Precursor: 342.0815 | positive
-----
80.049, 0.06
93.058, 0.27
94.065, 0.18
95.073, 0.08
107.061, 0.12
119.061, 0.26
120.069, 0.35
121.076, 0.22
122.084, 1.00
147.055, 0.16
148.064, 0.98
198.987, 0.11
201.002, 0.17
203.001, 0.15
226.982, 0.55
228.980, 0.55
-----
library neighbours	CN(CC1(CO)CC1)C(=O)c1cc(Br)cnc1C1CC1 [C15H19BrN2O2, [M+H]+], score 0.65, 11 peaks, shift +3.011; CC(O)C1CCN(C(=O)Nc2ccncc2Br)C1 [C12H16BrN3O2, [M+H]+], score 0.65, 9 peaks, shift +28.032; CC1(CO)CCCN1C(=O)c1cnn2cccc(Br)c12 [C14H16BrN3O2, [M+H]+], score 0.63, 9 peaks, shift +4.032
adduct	[M+H]+
neutral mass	341.0739
formula	C14H20BrN3O2
fragments	226.982 C8H8BrN2O+; 148.064 C8H8N2O+; 122.084 C7H10N2+; 121.076 C7H9N2+; 120.069 C7H8N2+; 119.061 C7H7N2+; 94.065 C6H8N+; 93.058 C6H7N+
groups	urea; pyridine; aryl bromide
smiles	Cc1ncc(NC(=O)NC2(C)CCCOC2)c(C)c1Br
instrument	Bruker timsTOF Pro 2
collision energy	60 eV
ccs	172.4
